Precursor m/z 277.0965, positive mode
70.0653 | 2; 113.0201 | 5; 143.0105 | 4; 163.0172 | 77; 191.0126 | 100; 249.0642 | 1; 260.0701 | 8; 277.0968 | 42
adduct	[M+H]+
neutral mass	276.0886
formula	C12H12F4N2O
neutral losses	H3N (ammonia) to 260.0701
rdbe	6
smiles	NC1CCN(C(=O)c2ccc(F)c(C(F)(F)F)c2)C1
name	(3R)-1-[4-fluoro-3-(trifluoromethyl)benzoyl]pyrrolidin-3-amine
instrument	Bruker timsTOF Pro 2
collision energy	20/40/60 eV combined
ccs	159.0
